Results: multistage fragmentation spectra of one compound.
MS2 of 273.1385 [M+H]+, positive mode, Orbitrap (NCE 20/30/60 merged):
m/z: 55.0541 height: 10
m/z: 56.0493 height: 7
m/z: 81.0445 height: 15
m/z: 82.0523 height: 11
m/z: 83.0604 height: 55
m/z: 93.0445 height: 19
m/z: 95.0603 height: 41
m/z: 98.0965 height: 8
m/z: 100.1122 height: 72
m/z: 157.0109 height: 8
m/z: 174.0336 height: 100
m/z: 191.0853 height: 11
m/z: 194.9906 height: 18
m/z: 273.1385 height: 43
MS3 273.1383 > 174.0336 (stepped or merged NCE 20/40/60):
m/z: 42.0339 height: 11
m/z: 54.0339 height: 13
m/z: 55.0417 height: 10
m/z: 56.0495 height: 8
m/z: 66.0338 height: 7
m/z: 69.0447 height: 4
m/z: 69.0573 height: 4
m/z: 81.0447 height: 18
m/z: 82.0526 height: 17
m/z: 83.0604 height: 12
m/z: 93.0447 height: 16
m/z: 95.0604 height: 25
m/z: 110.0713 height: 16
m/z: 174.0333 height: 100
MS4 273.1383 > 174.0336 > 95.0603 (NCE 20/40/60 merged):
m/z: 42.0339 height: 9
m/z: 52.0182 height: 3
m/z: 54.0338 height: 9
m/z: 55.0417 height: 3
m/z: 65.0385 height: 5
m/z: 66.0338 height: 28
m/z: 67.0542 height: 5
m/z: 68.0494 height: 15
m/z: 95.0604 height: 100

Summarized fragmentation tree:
C11H21N4O2S+ -(C6H13N)-> C5H8N3O2S+ -(HNO2S)-> C5H7N2+
Q: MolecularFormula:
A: C11H20N4O2S
Q: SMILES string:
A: Cc1[nH]ncc1CNS(=O)(=O)N1CCCCC1C
